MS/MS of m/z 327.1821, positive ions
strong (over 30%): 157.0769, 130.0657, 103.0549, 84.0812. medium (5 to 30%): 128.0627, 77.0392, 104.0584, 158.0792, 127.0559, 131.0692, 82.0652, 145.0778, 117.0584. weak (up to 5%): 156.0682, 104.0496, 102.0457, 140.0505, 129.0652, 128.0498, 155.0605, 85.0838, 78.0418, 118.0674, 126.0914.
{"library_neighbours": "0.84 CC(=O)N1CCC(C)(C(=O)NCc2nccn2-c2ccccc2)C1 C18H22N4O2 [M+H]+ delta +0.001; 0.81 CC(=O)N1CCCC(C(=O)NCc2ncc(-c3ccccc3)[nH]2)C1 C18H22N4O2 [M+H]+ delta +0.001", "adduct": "[M+H]+", "neutral_mass": "326.1743", "formula": "C18H22N4O2", "precursor_ion": "C18H23N4O2+", "rdbe": "10", "smiles": "N1(C(C)=O)CCC(NC(=O)Cn2cc(-c3ccccc3)cn2)CC1", "instrument": "Bruker timsTOF Pro 2", "collision_energy": "60 eV", "ccs": "178.7"}
